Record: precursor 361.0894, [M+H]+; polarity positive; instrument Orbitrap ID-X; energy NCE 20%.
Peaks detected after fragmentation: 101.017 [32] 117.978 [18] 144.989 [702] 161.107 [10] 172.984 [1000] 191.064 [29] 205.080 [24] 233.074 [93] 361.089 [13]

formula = C15H16N6OS2
class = Azoles / Tetrazoles
name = 2-[(1-Mesityl-1H-tetraazol-5-yl)sulfanyl]-N-(1,3-thiazol-2-yl)acetamide
smiles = Cc1cc(C)c(-n2nnnc2SCC(=O)Nc2nccs2)c(C)c1
